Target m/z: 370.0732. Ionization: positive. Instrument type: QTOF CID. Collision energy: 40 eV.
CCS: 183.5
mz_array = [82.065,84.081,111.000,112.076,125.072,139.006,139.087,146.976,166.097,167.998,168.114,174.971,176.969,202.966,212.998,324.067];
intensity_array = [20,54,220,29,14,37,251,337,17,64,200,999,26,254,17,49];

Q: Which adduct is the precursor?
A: [M+H]+
Q: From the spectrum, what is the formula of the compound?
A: C16H17Cl2N3O3
Q: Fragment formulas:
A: 202.966 C8H5Cl2O2+; 174.971 C7H5Cl2O+; 146.976 C6H5Cl2+; 139.087 C7H11N2O+; 111.000 C6H4Cl+
Q: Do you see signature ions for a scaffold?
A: 84.081 = tetrahydropyridinium (piperidine type)
Q: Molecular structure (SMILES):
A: Cc1noc(C2CCCN(C(C(=O)O)c3ccc(Cl)cc3Cl)C2)n1
